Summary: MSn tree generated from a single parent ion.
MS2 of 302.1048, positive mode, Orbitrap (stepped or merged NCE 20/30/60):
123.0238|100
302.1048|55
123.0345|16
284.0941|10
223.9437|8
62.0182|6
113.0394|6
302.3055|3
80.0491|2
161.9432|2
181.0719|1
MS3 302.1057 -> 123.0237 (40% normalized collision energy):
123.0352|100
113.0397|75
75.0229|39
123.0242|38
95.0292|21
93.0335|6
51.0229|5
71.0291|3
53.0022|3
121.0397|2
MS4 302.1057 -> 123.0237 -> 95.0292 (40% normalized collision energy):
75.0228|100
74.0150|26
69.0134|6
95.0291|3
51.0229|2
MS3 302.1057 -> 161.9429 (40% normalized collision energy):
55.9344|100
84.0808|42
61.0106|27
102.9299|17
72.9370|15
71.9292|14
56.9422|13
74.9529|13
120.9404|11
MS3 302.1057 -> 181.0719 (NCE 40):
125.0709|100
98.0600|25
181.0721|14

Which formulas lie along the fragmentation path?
C14H13FN5O2+ -(C7H9N5O)-> C7H4FO+ -(CO)-> C6H4F+
- How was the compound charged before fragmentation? [M+H]+
- From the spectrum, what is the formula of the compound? C14H12FN5O2
- Translate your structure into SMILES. Cc1nc2nc(NC(=O)c3ccccc3F)[nH]n2c(=O)c1C
